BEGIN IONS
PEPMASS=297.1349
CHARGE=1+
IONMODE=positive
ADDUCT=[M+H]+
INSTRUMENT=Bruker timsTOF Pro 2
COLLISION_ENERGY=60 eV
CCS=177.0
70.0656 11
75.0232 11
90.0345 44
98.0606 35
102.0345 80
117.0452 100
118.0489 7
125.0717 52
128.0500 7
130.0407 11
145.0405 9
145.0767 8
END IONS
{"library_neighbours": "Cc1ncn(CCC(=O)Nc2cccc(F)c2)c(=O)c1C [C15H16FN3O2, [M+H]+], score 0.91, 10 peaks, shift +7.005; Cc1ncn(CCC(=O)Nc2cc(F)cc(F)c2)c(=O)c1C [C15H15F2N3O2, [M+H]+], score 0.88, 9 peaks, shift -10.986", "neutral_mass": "296.1273", "candidate_formulas": "C16H16N4O2 (+1.0 ppm), C13H25FO2S2 (-1.3 ppm), C9H21FN6S2 (+7.8 ppm); 28 CHNOPSFCl formulas within 10 ppm", "formula": "C16H16N4O2", "name": "N-(3-cyanophenyl)-3-(4,5-dimethyl-6-oxo-1,6-dihydropyrimidin-1-yl)propanamide", "smiles": "Cc1ncn(CCC(=O)Nc2cccc(C#N)c2)c(=O)c1C"}
